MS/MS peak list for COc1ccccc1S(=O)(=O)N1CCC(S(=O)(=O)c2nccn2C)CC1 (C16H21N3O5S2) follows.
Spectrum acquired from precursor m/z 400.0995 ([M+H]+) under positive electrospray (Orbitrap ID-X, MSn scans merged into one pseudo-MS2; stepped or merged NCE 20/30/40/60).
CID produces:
77.038 46 C6H5+
79.054 55 C6H7+
95.049 34 C6H7O+
95.060 61
123.044 21
129.012 42 C4H5N2OS+
147.022 49 C4H7N2O2S+
171.011 46 C7H7O3S+
189.022 52
200.037 78 C8H10NO3S+
254.084 50 C12H16NO3S+
400.099 100 C16H22N3O5S2+
